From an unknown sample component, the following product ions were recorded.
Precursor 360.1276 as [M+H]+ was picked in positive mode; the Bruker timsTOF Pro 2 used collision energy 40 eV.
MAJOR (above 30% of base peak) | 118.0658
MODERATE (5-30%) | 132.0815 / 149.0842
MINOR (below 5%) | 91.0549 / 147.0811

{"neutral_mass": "359.1191", "precursor_ion": "C19H22NO4S+", "fragments": "149.0842 C9H11NO+; 132.0815 C9H10N+; 118.0658 C8H8N+", "diagnostic_ions": "91.0549 = benzyl/tropylium", "formula": "C19H21NO4S", "rdbe": "10", "groups": "alcohol; aniline nitrogen; sulfonamide; benzene ring", "smiles": "CC1(C)Cc2cc(S(=O)(=O)N3CC(CO)c4ccccc43)ccc2O1"}
